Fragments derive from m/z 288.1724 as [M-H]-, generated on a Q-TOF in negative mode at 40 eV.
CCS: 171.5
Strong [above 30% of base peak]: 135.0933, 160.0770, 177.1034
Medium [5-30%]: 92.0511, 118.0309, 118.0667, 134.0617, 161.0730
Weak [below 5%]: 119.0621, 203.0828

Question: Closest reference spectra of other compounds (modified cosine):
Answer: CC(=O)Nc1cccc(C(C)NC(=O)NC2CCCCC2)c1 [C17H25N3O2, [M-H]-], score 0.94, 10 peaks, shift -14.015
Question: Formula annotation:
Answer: C16H23N3O2
Question: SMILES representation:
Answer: CC(=O)Nc1cccc(C(C)NC(=O)NCC2CCC2)c1
